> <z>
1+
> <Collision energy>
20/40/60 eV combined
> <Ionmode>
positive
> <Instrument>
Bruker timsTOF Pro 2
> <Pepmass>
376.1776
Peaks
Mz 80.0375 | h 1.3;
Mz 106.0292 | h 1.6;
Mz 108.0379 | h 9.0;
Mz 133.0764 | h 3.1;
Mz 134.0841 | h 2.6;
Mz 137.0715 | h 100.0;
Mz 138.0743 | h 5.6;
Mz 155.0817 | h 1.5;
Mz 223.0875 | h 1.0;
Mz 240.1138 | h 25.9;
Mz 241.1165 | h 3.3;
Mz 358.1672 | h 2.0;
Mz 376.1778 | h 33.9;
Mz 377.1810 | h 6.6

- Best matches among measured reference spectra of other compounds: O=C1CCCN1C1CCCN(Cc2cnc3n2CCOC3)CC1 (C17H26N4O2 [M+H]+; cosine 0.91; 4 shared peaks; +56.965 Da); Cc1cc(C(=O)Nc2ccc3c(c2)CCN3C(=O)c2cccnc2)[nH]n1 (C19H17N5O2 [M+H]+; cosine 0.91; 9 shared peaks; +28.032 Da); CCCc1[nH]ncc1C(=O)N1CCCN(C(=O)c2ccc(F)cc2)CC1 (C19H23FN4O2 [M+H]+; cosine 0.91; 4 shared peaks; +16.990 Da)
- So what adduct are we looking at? [M+H]+
- Formula: C21H21N5O2
- Elucidated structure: CCCc1cc(C(=O)Nc2ccc3c(c2)CCN3C(=O)c2cccnc2)[nH]n1
